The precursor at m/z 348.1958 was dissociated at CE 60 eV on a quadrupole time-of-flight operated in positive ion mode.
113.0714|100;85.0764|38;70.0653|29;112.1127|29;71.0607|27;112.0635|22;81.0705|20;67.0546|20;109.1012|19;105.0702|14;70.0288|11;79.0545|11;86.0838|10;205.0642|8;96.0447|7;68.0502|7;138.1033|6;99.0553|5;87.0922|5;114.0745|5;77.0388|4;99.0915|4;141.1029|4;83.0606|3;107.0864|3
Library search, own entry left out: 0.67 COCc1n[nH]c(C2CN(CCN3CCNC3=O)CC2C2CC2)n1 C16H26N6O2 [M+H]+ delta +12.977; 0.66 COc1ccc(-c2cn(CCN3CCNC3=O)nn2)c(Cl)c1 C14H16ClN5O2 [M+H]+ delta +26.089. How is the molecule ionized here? [M+H]+. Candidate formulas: C15H29N3O4S (+1.9 ppm), C15H30ClN5S (-7.3 ppm), C11H22F5N7 (+8.2 ppm); 34 CHNOPSFCl formulas within 10 ppm. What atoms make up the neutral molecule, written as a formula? C15H29N3O4S. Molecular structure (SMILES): CCS(=O)(=O)N1CCN(C(=O)NC2CC(C)(C)OC2(C)C)CC1.
